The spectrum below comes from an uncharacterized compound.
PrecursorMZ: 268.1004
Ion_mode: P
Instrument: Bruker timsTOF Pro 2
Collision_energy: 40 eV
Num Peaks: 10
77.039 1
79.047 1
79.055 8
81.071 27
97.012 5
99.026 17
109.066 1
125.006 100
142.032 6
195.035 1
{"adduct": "[M+H]+", "neutral_mass": "267.0929", "precursor_ion": "C13H18NO3S+", "fragments": "125.006 C6H5OS+; 99.026 C5H7S+; 81.071 C6H9+", "formula": "C13H17NO3S", "rdbe": "6", "groups": "carboxylic acid; amide; thiophene", "smiles": "Cc1ccsc1C(=O)NC1CCC(C(=O)O)CC1"}
